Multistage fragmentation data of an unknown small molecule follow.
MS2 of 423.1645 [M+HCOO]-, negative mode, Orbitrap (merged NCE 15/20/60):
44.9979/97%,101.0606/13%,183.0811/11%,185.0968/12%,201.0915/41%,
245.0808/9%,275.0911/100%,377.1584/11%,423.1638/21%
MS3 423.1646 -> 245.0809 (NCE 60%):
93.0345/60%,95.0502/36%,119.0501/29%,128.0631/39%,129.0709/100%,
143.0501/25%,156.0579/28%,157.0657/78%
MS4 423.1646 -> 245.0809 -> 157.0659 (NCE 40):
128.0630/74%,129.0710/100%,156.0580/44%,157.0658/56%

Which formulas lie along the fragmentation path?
C21H27O9- -(C7H14O5)-> C14H13O4-
1. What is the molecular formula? C20H26O7
2. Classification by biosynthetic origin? Terpenoids; Sesquiterpenoids; Germacrane sesquiterpenoids
3. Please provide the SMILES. C=C1C(=O)OC2C=C(CO)CCC=C(C=O)C(O)C(OC(=O)C(C)CC)C12
4. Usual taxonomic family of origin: Asteraceae
